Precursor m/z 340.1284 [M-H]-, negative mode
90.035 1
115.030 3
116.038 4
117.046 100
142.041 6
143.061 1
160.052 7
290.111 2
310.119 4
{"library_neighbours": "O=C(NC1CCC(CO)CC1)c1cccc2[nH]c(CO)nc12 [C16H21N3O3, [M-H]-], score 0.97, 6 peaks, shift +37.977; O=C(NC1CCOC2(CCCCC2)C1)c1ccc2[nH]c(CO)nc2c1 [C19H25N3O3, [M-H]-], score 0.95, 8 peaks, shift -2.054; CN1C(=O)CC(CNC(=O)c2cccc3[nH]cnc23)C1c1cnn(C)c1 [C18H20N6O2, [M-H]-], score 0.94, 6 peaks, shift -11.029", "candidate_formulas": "C11H16FN9O3 (-1.0 ppm), C16H18F3N3O2 (+1.7 ppm), C18H19N3O4 (-5.5 ppm), C14H17F6N3 (+8.8 ppm); 56 CHNOPSFCl formulas within 10 ppm", "formula": "C16H18F3N3O2", "neutral_losses": "CH2O (formaldehyde) to 310.119", "name": "2-(hydroxymethyl)-N-[4-(trifluoromethyl)cyclohexyl]-1H-1,3-benzodiazole-5-carboxamide", "smiles": "O=C(NC1CCC(C(F)(F)F)CC1)c1ccc2[nH]c(CO)nc2c1", "instrument": "Bruker timsTOF Pro 2", "collision_energy": "60 eV", "ccs": "184.0"}
